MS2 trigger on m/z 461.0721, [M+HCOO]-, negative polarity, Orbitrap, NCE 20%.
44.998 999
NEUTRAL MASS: 416.0736
FORMULA: C20H21BrN2O3
PRECURSOR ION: C21H22BrN2O5-
RDBE: 11
SMILES: c1cc(Br)cc2ccc(OCC(O)Cn3nc(C)c(C(C)=O)c3C)cc12
